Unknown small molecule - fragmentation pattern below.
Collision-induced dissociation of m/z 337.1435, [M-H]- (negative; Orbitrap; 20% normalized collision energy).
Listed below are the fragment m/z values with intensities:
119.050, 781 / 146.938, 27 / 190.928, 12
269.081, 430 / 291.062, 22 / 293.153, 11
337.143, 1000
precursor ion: C21H21O4-
formula: C21H22O4
rdbe: 11
class: Phenylpropanoids and polyketides > Flavonoids > Flavans
smiles: C(C)(C)=CCc1cc2c(cc1OC)OC(c1ccc(O)cc1)CC2=O
name: Bavachinin
reported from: Cullen corylifolium
